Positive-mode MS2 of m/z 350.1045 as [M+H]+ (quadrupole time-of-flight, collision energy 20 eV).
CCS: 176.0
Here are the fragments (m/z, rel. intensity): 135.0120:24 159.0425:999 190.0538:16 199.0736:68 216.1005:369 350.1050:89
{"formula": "C15H18F3NO3S", "smiles": "CS(=O)(=O)C(C)C(=O)N(Cc1ccc(C(F)(F)F)cc1)C1CC1"}
